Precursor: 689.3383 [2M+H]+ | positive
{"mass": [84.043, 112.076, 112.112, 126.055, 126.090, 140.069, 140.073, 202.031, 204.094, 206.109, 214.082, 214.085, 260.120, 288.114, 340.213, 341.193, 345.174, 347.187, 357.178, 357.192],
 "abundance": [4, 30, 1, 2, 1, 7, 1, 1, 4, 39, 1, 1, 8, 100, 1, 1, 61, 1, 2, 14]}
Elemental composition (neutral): C18H21FN4O2. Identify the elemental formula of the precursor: C36H43F2N8O4+. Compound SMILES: CCN1CC(C(=O)N2CCN(c3ccc(C#N)cc3F)CC2)CC1=O. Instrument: Bruker timsTOF Pro 2. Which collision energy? 60 eV. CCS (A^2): 261.7.
